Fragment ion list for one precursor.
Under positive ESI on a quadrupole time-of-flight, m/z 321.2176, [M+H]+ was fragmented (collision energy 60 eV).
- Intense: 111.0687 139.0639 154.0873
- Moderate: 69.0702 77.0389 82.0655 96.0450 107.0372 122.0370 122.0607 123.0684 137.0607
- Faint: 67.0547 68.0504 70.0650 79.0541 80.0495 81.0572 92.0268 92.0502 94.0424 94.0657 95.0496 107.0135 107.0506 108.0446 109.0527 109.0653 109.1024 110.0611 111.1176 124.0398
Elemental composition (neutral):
C18H28N2O3
Report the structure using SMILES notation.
COc1cc(NC(=O)CNC2CCC(C)C(C)C2)cc(OC)c1
